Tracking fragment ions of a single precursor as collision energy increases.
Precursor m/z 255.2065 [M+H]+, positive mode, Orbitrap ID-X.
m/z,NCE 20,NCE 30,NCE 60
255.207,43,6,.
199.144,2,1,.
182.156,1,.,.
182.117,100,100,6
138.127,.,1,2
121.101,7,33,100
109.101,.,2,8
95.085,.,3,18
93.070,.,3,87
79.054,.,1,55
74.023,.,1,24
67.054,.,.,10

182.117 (C10H16NO2+) is most intense at low collision energy but is overtaken by 121.101 (C9H13+) at high collision energy.
- What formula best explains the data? C14H26N2O2
- Deduced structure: CC(C)(C)OC(=O)NCC12CCC(N)(CC1)CC2
